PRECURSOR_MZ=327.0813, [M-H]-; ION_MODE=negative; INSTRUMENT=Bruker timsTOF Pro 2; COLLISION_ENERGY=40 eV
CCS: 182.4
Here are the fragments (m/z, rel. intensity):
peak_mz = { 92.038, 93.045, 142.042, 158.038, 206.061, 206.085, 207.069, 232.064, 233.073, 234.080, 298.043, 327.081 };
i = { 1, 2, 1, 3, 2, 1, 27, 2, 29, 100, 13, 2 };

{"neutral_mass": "328.0882", "formula": "C17H16N2O3S", "smiles": "CCOc1ccc2cc(S(=O)(=O)Nc3ccncc3)ccc2c1"}
